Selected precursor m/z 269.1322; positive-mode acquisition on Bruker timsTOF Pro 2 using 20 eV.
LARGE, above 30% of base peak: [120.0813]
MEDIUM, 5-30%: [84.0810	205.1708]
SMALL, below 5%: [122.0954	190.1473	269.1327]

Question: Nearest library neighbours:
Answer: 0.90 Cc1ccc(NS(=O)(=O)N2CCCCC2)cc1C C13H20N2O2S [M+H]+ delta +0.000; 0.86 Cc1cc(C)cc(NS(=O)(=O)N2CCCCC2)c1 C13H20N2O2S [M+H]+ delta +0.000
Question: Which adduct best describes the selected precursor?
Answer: [M+H]+
Question: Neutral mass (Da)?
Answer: 268.1245
Question: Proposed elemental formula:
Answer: C13H20N2O2S
Question: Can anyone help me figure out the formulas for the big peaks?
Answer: 122.0954 C8H12N+, 120.0813 C8H10N+, 84.0810 C5H10N+
Question: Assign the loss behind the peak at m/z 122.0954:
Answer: C5H9NO2S
Question: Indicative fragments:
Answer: 84.0810 = tetrahydropyridinium (piperidine type)
Question: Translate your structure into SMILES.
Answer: Cc1cccc(NS(=O)(=O)N2CCCCC2)c1C
